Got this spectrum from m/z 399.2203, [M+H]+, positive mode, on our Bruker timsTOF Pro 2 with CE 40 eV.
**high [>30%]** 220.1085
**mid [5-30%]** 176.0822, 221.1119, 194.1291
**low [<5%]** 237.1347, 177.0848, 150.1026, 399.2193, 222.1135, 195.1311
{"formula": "C22H27FN4O2", "groups": "urea, benzene ring, pyridine, morpholine, aryl fluoride", "smiles": "Cc1nc(N2CCOCC2)ccc1NC(=O)NC1(c2ccc(F)cc2)CCCC1"}
